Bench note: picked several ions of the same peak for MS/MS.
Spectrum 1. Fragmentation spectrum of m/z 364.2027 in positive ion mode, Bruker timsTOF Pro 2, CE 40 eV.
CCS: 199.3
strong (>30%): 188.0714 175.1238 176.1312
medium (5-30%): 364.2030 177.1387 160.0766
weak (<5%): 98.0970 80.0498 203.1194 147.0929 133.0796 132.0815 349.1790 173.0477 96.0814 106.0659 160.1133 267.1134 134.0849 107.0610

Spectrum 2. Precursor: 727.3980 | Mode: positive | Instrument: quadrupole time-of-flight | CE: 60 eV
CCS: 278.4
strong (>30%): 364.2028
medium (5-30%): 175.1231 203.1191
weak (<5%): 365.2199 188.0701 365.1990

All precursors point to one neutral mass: 363.1954 from 364.2027 as [M+H]+, 363.1954 from 727.3980 as [2M+H]+.
1. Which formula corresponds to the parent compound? C22H25N3O2
2. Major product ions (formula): from the [M+H]+ precursor, 188.0714 C11H10NO2+, 177.1387 C11H17N2+, 176.1312 C11H16N2+, 175.1238 C11H15N2+, 160.0766 C10H10NO+
3. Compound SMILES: CC1(C)C(=O)Nc2ccc(C(=O)N3CCCCCC3c3ccncc3)cc21
